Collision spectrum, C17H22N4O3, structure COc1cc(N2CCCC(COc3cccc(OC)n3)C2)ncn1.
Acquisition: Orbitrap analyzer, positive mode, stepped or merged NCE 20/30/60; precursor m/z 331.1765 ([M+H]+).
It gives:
+++ (over 30%): m/z 152.0816 [C7H10N3O+],206.1287 [C11H16N3O+]
++ (5 to 30%): m/z 111.0550 [C5H7N2O+],138.0660 [C6H8N3O+],331.1763 [C17H23N4O3+]
+ (up to 5%): m/z 81.0696 [C6H9+],178.0975 [C9H12N3O+]
